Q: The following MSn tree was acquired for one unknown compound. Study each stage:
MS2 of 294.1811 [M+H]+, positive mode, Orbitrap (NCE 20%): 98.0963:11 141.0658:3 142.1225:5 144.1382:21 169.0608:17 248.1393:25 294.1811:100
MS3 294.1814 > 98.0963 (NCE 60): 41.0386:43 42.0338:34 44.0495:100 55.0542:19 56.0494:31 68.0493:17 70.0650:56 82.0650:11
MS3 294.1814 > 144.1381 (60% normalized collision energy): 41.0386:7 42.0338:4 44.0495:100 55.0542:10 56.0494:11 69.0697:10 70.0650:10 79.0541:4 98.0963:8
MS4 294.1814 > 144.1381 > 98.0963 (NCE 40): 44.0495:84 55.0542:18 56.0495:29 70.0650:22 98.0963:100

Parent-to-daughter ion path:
C15H24N3O3+ -(C9H12N2O3)-> C6H12N+
C15H24N3O3+ -(C7H6N2O2)-> C8H18NO+ -(C2H6O)-> C6H12N+
Question: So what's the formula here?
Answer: C15H23N3O3
Question: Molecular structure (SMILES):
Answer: O(CC)CC1CCCN(C(=O)c2nc(C)c(C)[nH]c2=O)C1
Question: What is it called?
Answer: 3-[3-(ethoxymethyl)piperidine-1-carbonyl]-5,6-dimethyl-1,2-dihydropyrazin-2-one
